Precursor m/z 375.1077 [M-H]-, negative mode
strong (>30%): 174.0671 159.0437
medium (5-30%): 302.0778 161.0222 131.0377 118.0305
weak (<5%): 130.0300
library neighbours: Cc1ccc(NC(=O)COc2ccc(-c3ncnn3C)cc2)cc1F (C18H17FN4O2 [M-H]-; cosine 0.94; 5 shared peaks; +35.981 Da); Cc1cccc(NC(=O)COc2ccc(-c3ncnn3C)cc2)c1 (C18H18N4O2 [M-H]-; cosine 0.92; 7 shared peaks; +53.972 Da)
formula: C18H15F3N4O2
precursor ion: C18H14F3N4O2-
smiles: Cn1ncnc1-c1ccc(OCC(=O)Nc2cccc(C(F)(F)F)c2)cc1
instrument: Bruker timsTOF Pro 2
collision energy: 60 eV
ccs: 199.4
